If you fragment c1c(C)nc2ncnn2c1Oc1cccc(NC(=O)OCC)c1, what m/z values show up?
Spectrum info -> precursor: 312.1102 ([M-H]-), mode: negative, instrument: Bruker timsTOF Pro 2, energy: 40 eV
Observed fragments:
107.0358 29, 149.0471 100,
200.0575 17
